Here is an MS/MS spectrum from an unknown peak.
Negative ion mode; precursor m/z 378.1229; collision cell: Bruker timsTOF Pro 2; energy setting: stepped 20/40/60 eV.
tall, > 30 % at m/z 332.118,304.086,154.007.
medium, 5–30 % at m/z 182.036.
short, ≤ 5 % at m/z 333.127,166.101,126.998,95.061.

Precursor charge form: [M+HCOO]-. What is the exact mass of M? 333.1244. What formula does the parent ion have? C18H21ClN3O4-. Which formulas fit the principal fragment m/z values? 332.118 C17H19ClN3O2-; 304.086 C15H15ClN3O2-; 154.007 C7H5ClNO-. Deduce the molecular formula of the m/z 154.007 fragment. C7H5ClNO-. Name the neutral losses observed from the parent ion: CH2O2 (formic acid from the adduct) to 332.118; C3H6O2 (C3H6O2 (methyl acetate or propionic acid)) to 304.086. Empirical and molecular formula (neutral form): C17H20ClN3O2. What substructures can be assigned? amide, benzene ring, pyrazole, aryl chloride. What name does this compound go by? N-(8-chloro-3,4-dihydro-2H-1-benzopyran-4-yl)-3-(1,5-dimethyl-1H-pyrazol-4-yl)propanamide. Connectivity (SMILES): c1ccc2c(c1Cl)OCCC2NC(=O)CCc1cnn(C)c1C.
